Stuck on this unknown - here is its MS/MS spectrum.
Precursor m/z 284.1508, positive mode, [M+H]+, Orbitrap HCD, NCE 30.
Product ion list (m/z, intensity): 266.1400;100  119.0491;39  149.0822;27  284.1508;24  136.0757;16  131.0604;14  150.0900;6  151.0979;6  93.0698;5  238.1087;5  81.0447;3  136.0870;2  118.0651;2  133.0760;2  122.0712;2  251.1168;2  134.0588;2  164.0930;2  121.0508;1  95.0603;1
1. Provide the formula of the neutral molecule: C15H17N5O
2. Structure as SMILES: C(=O)(Nc1[nH]nc2c1c(CC)nn2C)c1ccc(C)cc1
